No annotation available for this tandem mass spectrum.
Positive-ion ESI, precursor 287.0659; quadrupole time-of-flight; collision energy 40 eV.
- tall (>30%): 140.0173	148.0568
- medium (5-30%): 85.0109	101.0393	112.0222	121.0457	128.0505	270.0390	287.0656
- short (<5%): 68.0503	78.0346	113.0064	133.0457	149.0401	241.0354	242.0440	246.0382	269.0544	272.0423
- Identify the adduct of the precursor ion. [M+H]+
- Candidate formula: C15H11FN2OS
- Annotated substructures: benzene ring, thiophene, pyrimidine, aryl fluoride
- What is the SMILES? Cc1csc2[nH]c(C=Cc3cccc(F)c3)nc(=O)c12
